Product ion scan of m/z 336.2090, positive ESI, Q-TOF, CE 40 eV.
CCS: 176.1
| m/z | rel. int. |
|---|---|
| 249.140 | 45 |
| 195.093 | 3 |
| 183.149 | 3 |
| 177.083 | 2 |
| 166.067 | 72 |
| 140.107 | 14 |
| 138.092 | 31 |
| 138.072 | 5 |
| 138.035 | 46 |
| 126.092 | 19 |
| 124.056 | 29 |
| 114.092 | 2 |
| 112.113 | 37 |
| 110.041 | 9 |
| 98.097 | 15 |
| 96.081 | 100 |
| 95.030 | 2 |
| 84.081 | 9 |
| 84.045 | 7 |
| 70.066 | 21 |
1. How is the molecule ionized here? [M+H]+
2. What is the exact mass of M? 335.2009
3. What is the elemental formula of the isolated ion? C18H27FN3O2+
4. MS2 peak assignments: 249.140 C14H18FN2O+, 166.067 C9H9FNO+, 138.035 C7H5FNO+, 112.113 C7H14N+, 96.081 C6H10N+
5. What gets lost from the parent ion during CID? C4H9NO (morpholine) to 249.140
6. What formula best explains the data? C18H26FN3O2
7. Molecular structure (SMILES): O=C(CCN1CCC(N2CCOCC2)CC1)Nc1cccc(F)c1
